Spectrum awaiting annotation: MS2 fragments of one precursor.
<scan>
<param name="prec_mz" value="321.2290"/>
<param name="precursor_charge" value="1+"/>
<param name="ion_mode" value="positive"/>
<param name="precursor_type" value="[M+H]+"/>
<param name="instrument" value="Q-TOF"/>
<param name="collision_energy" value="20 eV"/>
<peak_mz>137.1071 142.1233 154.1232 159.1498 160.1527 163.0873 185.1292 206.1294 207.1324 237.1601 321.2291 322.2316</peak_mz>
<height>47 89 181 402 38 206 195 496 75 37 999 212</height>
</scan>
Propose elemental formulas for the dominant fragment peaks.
206.1294 C11H16N3O+; 163.0873 C9H11N2O+; 159.1498 C8H19N2O+
Peak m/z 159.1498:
C8H19N2O+
Neutral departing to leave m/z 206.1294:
C6H13NO
What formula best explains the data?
C17H28N4O2
Identify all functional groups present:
tertiary amine, urea, pyridine, morpholine
Predicted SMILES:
CCC(NC(=O)NCCN1CC(C)OC(C)C1)c1ccncc1
